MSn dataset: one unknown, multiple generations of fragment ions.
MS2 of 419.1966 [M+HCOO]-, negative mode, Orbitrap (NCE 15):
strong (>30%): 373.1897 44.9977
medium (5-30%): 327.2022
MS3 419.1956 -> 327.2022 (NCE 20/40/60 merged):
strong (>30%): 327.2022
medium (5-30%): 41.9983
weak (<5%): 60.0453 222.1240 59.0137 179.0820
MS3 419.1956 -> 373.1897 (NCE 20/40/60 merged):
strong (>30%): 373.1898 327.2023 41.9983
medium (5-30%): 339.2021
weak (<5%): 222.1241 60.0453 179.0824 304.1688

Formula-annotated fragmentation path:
C17H31N4O6S- -(C2H4O2S)-> C15H27N4O4-
C17H31N4O6S- -(CH2O2)-> C16H29N4O4S-
1. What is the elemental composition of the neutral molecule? C16H30N4O4S
2. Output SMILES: C12NC(=O)NC1CSC2CCCCC(=O)NCCOCCOCCN
